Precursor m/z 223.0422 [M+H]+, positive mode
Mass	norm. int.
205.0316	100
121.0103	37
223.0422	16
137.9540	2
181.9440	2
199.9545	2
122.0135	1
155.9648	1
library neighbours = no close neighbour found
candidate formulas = C9H12F2S2 (+0.3 ppm), C11H10O3S (-0.6 ppm), C5H11N4O2PS (+4.0 ppm); 9 CHNOPSFCl formulas within 5 ppm
formula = C11H10O3S
groups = carboxylic acid, thioether, benzene ring
smiles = O=C(O)C1=C(c2ccccc2)SCCO1
instrument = Orbitrap ID-X
collision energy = 15% (normalized)
